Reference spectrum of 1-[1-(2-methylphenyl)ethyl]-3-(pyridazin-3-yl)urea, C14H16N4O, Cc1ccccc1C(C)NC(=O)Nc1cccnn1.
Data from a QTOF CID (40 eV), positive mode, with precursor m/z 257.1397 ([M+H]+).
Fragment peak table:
77.0397 / 35 [C6H5+]; 91.0553 / 354 [C7H7+]; 93.0708 / 35 [C7H9+]; 96.0565 / 911 [C4H6N3+]; 103.0550 / 90 [C8H7+]; 104.0630 / 65 [C8H8+]; 115.0552 / 33 [C9H7+]; 117.0710 / 286 [C9H9+]; 119.0864 / 999 [C9H11+]; 122.0357 / 112 [C5H4N3O+]; 139.0621 / 43 [C5H7N4O+]
CCS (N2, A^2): 236.8
